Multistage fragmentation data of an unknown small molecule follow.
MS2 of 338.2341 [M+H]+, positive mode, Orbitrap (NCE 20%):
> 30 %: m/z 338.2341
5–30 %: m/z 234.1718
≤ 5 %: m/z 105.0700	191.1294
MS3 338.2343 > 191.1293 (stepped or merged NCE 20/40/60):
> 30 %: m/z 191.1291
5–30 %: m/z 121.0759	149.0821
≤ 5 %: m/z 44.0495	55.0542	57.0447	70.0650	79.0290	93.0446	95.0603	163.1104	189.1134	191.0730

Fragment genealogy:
C20H28N5+ -(C10H13N)-> C10H15N4+
What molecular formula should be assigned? C20H27N5. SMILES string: CC(c1ccccc1)N1CCN(c2cc(N3CCCC3)ncn2)CC1.
